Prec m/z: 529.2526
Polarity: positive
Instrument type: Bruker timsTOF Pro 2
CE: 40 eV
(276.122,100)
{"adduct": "[2M+Na]+", "neutral_mass": "253.1314", "formula": "C13H19NO4", "fragments": "276.122 C13H19NNaO4+"}
